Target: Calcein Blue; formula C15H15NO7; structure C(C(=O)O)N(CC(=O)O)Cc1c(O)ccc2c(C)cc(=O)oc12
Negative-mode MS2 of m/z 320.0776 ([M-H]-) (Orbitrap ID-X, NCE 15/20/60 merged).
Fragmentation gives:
intense (>30%):
132.0296
moderate (5-30%):
88.0399 / 320.0760
